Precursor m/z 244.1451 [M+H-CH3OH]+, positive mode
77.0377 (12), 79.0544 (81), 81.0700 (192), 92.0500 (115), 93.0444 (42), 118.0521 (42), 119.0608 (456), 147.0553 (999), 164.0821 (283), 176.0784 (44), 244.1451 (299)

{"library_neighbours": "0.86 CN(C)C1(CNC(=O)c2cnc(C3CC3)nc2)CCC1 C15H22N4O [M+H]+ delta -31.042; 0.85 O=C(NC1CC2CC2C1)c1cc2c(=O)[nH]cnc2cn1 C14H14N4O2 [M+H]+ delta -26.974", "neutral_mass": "275.1634", "formula": "C15H21N3O2", "smiles": "COCC1(CCNC(=O)c2cnc(C3CC3)nc2)CC1", "instrument": "Bruker timsTOF Pro 2", "collision_energy": "stepped 20/40/60 eV", "ccs": "160.5"}
